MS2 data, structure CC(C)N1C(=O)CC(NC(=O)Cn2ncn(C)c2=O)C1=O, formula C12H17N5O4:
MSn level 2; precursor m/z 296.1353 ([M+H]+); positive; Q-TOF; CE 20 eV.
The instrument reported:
Strong (above 30% of base peak): 112.051
Medium (5-30%): 140.046	183.088	296.136
Weak (below 5%): 100.051	157.073	169.098	209.067	278.126
